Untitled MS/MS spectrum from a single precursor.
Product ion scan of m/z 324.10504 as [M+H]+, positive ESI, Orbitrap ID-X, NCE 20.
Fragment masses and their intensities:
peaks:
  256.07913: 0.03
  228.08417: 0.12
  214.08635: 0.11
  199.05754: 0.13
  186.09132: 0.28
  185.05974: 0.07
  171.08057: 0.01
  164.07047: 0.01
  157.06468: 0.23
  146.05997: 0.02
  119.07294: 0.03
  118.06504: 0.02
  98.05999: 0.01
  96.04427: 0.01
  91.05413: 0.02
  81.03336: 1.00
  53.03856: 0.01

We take [M+H]+, so the intact neutral weighs 324.10504 - 1.0073 = 323.0978 Da.
My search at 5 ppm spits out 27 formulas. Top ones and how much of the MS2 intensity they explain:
C9H15F2N7O2S +0.5 ppm, 100%
C19H17NO2S -0.7 ppm, 100%
C16H18FNO3S -4.3 ppm, 100%
Candidate C19H17NO2S preferred (-0.7 ppm, RDBE 12); candidates such as C9H15F2N7O2S achieve the same coverage only with more heteroatom kinds.
Fragment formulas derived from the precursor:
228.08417 C14H14NS+, loss of C5H4O2
214.08635 C13H12NO2+, loss of C6H6S
199.05754 C13H11S+, loss of C6H7NO2
186.09132 C12H12NO+, loss of C7H6OS
81.03336 C5H5O+, loss of C14H13NOS
Substructure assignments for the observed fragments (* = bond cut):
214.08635 *C(C(=O)NCc1ccco1)c1ccccc1
199.05754 *C(Sc1ccccc1)c1ccccc1
81.03336 *Cc1ccco1
Compound: O=C(NCc1ccco1)C(Sc1ccccc1)c1ccccc1; Formula: C19H17NO2S
Can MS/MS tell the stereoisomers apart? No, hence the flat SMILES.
